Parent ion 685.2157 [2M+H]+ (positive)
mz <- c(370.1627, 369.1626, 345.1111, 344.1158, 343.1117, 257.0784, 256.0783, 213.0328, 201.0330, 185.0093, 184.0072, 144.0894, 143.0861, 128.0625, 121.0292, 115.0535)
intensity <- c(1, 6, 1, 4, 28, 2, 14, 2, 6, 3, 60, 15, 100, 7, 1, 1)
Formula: C18H18N2O3S
Rdbe: 11
Smiles: NS(=O)(=O)c1ccc(C(=O)N2CC3CCC2c2ccccc23)cc1
Instrument: Bruker timsTOF Pro 2
Collision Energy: 60 eV
Ccs: 257.1
